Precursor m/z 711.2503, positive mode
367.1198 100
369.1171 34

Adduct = [2M+Na]+
Formula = C16H22ClFN2O3
Instrument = Bruker timsTOF Pro 2
Collision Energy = 20 eV
Ccs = 247.0
